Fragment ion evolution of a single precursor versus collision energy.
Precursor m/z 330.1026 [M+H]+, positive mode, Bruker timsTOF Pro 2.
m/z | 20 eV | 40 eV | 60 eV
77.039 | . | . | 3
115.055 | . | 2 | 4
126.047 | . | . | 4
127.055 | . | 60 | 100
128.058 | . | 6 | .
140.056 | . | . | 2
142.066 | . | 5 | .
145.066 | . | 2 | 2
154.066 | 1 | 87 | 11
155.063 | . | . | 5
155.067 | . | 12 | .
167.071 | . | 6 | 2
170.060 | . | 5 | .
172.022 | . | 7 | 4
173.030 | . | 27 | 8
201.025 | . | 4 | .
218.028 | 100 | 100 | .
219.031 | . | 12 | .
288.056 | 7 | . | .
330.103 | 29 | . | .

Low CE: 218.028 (C11H8NO2S+) most intense. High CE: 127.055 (C10H7+) most intense.
Q: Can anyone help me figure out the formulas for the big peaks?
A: 218.028 C11H8NO2S+; 173.030 C10H7NS+; 154.066 C11H8N+; 127.055 C10H7+
Q: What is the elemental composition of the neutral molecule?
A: C15H15N5O2S
Q: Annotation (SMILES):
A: c1ccc2cccc3c2c1S(=O)(=O)N3Cc1nnnn1CCC
